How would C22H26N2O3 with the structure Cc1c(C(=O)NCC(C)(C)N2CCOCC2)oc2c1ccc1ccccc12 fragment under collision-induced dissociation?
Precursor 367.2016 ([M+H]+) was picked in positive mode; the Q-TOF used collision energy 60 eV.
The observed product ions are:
M/Z:
88.0758,151.0548,152.0624,153.0704,165.0705,181.0654,209.0601
height:
4.9,3.9,25.5,100.0,7.1,4.0,62.4
ion:
C4H10NO+,C12H7+,C12H8+,C12H9+,C13H9+,C13H9O+,C14H9O2+
CCS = 193.9
